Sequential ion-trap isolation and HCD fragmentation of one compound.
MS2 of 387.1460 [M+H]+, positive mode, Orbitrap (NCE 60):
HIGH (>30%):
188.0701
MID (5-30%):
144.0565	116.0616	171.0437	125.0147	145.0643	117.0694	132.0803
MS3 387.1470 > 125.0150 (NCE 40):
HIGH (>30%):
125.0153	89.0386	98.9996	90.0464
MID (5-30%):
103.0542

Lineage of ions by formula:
C21H24ClN2O3+ -(C14H18N2O3)-> C7H6Cl+
Formula: C21H23ClN2O3
Smiles: C(O)CCN(Cc1cccc(Cl)c1)C(=O)c1ccc2c(c1)CCCC(=O)N2
Name: N-[(3-chlorophenyl)methyl]-N-(3-hydroxypropyl)-2-oxo-2,3,4,5-tetrahydro-1H-1-benzazepine-7-carboxamide
